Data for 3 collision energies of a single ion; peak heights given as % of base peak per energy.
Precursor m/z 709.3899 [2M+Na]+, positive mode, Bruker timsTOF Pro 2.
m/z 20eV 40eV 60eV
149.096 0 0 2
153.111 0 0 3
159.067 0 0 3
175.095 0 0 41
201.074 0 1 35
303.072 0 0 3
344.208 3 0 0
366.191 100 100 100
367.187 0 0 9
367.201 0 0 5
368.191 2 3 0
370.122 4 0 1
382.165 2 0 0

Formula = C18H25N5O2
Smiles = COc1ccc(C)cc1C(C)NC(=O)NCCc1nnc2n1CCC2
